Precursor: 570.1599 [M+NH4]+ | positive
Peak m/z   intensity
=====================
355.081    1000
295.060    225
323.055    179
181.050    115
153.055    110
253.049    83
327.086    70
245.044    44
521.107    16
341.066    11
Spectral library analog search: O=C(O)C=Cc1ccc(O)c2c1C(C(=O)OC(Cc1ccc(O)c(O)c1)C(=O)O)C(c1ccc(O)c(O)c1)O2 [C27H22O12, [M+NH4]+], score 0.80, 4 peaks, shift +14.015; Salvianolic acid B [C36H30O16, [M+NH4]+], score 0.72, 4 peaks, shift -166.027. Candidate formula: C28H24O12. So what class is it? 2-arylbenzofuran flavonoids. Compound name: Monomethyl lithospermate. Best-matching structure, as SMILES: COC(=O)C1c2c(C=CC(=O)OC(Cc3ccc(O)c(O)c3)C(=O)O)ccc(O)c2OC1c1ccc(O)c(O)c1. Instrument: Orbitrap ID-X. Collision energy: NCE 20.
